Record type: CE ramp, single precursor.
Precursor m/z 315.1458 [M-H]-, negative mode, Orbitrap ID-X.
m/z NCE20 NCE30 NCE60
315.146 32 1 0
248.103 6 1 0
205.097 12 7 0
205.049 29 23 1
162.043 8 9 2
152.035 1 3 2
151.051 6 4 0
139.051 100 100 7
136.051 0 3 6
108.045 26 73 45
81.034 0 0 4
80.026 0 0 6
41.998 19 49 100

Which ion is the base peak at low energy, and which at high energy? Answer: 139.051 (C6H7N2O2-) and 41.998 (CNO-), respectively.
fragments: 205.097 C11H13N2O2-; 139.051 C6H7N2O2-; 108.045 C6H6NO-; 41.998 CNO-
formula: C16H20N4O3
smiles: CC(C)C(NC(=O)c1cccc(=O)n1C)c1nc(C2CC2)no1
